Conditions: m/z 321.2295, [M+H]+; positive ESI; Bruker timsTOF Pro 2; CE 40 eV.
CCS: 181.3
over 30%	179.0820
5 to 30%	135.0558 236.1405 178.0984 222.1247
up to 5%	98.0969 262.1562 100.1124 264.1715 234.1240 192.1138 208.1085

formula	C17H28N4O2
smiles	CC1Cc2c(C(=O)N3CCCN(C(C)C)CC3)n[nH]c2C(C)O1
